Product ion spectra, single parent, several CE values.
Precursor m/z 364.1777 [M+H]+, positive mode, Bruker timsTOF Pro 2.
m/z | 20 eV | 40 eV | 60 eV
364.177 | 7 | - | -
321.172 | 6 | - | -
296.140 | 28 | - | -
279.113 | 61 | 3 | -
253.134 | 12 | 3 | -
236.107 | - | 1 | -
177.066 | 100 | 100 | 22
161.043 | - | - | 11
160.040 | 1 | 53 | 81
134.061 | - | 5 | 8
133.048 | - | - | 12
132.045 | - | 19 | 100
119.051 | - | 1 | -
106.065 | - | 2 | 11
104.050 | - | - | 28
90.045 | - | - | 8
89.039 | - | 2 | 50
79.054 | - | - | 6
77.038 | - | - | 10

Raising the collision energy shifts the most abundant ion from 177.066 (C9H9N2O2+) to 132.045 (C8H6NO+).
1. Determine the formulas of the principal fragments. 296.140 C17H18N3O2+, 279.113 C17H15N2O2+, 253.134 C16H17N2O+, 177.066 C9H9N2O2+, 160.040 C9H6NO2+, 132.045 C8H6NO+, 106.065 C7H8N+, 104.050 C7H6N+
2. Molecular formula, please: C20H21N5O2
3. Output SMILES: NC(=O)NCc1ccc(C(=O)NCc2ccc(Cn3cccn3)cc2)cc1
